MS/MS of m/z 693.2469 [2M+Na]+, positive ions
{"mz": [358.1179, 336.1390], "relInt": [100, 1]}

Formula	C16H18FN3O4
Instrument	Bruker timsTOF Pro 2
Collision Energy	40 eV
Ccs	247.5
